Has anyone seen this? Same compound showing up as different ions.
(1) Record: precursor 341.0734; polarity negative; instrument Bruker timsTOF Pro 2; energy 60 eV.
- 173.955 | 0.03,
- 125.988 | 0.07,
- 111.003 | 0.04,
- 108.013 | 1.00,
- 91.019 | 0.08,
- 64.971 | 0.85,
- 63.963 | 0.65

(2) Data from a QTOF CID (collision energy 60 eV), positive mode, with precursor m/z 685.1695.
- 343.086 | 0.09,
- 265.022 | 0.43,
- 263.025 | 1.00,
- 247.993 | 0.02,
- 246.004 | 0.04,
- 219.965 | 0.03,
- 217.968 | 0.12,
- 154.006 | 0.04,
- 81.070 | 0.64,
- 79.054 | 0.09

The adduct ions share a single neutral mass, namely 342.0807 from 341.0734 as [M-H]-, 342.0811 from 685.1695 as [2M+H]+.
formula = C15H19ClN2O3S
fragments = from the [M-H]- precursor, 173.955 C6H3ClO2S-, 108.013 C2H6NO2S-, 91.019 C6H3O-, 64.971 HO2S-, 63.963 O2S-
smiles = CN(C)S(=O)(=O)c1cc(C(=O)NC2(C)CC=CC2)ccc1Cl
name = 4-chloro-3-(dimethylsulfamoyl)-N-(1-methylcyclopent-3-en-1-yl)benzamide
